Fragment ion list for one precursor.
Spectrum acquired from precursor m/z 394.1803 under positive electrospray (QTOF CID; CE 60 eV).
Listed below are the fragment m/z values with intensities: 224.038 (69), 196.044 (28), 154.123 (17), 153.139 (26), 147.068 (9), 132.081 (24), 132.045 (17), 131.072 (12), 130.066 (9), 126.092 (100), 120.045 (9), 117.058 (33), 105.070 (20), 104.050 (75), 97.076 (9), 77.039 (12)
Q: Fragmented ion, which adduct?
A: [M+H]+
Q: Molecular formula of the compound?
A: C19H27N3O4S
Q: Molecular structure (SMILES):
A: CCC(CCNC(=O)c1cccc(N2CCCS2(=O)=O)c1)N1CCCC1=O
